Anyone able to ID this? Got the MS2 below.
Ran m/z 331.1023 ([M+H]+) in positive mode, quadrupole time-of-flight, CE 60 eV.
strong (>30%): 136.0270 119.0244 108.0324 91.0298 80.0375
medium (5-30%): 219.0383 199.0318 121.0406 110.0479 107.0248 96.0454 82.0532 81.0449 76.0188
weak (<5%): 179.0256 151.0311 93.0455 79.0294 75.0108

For [M+H]+ the neutral molecule weighs 331.1023 - 1.0073 = 330.0950.
Mass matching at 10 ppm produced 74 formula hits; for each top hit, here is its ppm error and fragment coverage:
C15H17ClF2N2O2 +1.1 ppm, 100%
C10H15ClN8O3 -1.6 ppm, 100%
C13H13F3N4O3 +3.2 ppm, 100%
C11H10N10O3 +3.9 ppm, 100%
Fragments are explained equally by C13H13F3N4O3 and C11H10N10O3; identified formula C13H13F3N4O3 (+3.2 ppm, RDBE 8).
Identify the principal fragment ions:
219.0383 C8H6F3N2O2+, loss of C5H8N2O
199.0318 C8H5F2N2O2+, loss of C5H9FN2O
136.0270 C6H4N2O2+, loss of C7H10F3N2O
119.0244 C6H3N2O+, loss of C7H11F3N2O2
110.0479 C5H6N2O+, loss of C8H8F3N2O2
108.0324 C5H4N2O+, loss of C8H10F3N2O2
82.0532 C4H6N2+, loss of C9H8F3N2O3
Fragment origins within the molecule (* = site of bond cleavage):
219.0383 *C(=O)Nc1ccc(OCC(F)(F)F)nc1
136.0270 *Oc1ccc(NC(*)=O)cn1
119.0244 *C(=O)Nc1ccc(*)nc1
110.0479 *NCc1cc(C)no1
The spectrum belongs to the C13H13F3N4O3 compound Cc1cc(CNC(=O)Nc2ccc(OCC(F)(F)F)nc2)on1.
